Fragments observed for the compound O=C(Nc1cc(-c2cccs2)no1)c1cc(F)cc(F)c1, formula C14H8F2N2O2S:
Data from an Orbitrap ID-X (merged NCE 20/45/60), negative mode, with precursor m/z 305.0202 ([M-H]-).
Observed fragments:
strong (>30%): 305.0196
medium (5-30%): 152.0316 196.0212
weak (<5%): 41.9981 120.0252 138.0157 194.0295
